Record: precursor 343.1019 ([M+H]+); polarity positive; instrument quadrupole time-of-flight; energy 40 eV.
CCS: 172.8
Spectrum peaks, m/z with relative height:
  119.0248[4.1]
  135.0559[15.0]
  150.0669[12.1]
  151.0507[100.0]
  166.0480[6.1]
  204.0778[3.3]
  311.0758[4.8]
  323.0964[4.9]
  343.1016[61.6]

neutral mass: 342.0940
precursor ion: C14H14F3N4O3+
fragments: 323.0964 C14H13F2N4O3+; 311.0758 C13H10F3N4O2+; 166.0480 C6H7F3NO+; 151.0507 C7H7N2O2+
neutral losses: FH (hydrogen fluoride) to 323.0964; CH4O (methanol) to 311.0758
formula: C14H13F3N4O3
rdbe: 9
groups: lactam, methoxy, pyridine, trifluoromethyl
name: 4-[3-(2-methoxypyridin-4-yl)-1,2,4-oxadiazol-5-yl]-1-(2,2,2-trifluoroethyl)pyrrolidin-2-one
smiles: COc1cc(-c2noc(C3CC(=O)N(CC(F)(F)F)C3)n2)ccn1
